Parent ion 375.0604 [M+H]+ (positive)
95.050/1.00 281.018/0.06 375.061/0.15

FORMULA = C15H19ClN2O3S2
SMILES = Cc1ccoc1CN1CCCN(S(=O)(=O)c2ccc(Cl)s2)CC1
INSTRUMENT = Bruker timsTOF Pro 2
COLLISION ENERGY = 20 eV
CCS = 180.3
